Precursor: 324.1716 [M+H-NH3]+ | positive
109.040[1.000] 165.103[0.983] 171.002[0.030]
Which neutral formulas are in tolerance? C19H24N4O2 (+2.8 ppm), C14H24F4N4O (+6.6 ppm), C12H21FN10O (+7.3 ppm); 37 CHNOPSFCl formulas within 10 ppm. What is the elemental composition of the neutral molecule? C19H24N4O2. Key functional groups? amide, benzene ring, pyrazole. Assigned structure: Cc1c(C(=O)N2Cc3ccccc3CC2C(N)=O)cnn1CC(C)C. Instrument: Bruker timsTOF Pro 2. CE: 40 eV. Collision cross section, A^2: 184.6.
